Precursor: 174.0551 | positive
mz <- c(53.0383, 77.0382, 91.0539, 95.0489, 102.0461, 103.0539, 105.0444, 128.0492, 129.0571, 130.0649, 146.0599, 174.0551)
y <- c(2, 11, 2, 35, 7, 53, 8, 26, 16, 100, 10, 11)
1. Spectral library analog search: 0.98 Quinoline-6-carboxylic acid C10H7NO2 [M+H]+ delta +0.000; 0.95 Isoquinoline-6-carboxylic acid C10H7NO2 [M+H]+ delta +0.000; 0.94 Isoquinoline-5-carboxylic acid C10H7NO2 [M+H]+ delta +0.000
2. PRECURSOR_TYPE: [M+H]+
3. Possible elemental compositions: C10H7NO2 (+0.8 ppm), C5H10F3NS (-4.5 ppm)
4. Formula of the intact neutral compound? C10H7NO2
5. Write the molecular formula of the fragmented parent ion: C10H8NO2+
6. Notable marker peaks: 77.0382 = phenyl
7. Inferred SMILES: O=C(O)c1cccc2ncccc12
8. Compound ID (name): Quinoline-5-carboxylic acid
9. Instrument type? Orbitrap ID-X
10. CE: NCE 60%
